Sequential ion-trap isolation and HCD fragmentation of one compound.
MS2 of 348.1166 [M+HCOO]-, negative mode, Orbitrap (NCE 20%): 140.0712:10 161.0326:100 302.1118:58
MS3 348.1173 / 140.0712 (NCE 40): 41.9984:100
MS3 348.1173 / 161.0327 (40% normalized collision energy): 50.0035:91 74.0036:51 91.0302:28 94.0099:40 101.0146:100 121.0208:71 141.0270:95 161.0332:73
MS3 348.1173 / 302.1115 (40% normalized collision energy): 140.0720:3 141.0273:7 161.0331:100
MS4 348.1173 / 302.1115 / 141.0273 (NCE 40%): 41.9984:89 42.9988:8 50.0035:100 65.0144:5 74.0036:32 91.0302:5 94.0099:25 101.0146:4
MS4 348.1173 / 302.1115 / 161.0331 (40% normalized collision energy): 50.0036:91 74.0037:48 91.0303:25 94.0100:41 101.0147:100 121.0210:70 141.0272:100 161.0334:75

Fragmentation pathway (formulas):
C14H17F3N3O4-, minus C7H7F3N2O2 gives C7H10NO2-
C14H17F3N3O4-, minus C8H13NO4 gives C6H4F3N2-
C14H17F3N3O4-, minus CH2O2 gives C13H15F3N3O2-, minus C7H12FNO2 gives C6H3F2N2-
C14H17F3N3O4-, minus CH2O2 gives C13H15F3N3O2-, minus C7H11NO2 gives C6H4F3N2-
Formula	C13H16F3N3O2
Smiles	O=C(Nc1ccc(C(F)(F)F)nc1)NC1(CO)CCCC1
